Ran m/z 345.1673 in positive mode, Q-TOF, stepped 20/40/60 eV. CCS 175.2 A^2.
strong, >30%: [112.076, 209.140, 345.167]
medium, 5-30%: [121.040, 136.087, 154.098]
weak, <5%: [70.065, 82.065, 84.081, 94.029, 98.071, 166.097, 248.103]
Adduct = [M+H]+
Candidate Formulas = C16H20N6O3 (+1.0 ppm), C21H25FOS (-2.9 ppm), C14H30FO4PS (+4.0 ppm), C15H25ClN4O3 (-4.3 ppm), C11H29ClN6S2 (+4.8 ppm); 58 CHNOPSFCl formulas within 10 ppm
Formula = C16H20N6O3
Precursor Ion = C16H21N6O3+
Fragments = 248.103 C12H14N3O3+, 209.140 C10H17N4O+, 154.098 C7H12N3O+, 136.087 C7H10N3+, 121.040 C6H5N2O+, 112.076 C6H10NO+, 84.081 C5H10N+, 70.065 C4H8N+
Groups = tertiary amine; morpholine; furan
Smiles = Cc1nc(C)n(CC2CN(Cc3nc(-c4ccoc4)no3)CCO2)n1
